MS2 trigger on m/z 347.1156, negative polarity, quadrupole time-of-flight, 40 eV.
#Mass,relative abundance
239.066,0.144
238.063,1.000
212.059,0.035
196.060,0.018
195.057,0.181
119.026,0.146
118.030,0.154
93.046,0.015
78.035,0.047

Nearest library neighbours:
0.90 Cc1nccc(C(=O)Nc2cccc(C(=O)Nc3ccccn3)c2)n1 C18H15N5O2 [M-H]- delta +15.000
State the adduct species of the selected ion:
[M-H]-
What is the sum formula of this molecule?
C19H16N4O3
Which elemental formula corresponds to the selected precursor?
C19H15N4O3-
Compound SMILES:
COc1ncccc1C(=O)Nc1cccc(C(=O)Nc2ccccn2)c1
